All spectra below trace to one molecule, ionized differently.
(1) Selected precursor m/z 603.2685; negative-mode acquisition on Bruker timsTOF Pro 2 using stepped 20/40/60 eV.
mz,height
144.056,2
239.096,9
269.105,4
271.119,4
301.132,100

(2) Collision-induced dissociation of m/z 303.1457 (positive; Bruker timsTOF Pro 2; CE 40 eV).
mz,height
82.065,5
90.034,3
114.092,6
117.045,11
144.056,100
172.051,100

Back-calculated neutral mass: 302.1379 from 603.2685 as [2M-H]-, 302.1384 from 303.1457 as [M+H]+.
Elemental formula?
C15H18N4O3
Peak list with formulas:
from the [2M-H]- precursor, 301.132 C15H17N4O3-; 269.105 C14H13N4O2-; 239.096 C13H11N4O-
Translate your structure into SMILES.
COC1CC(CO)N(C(=O)c2cccc(-c3ncn[nH]3)c2)C1
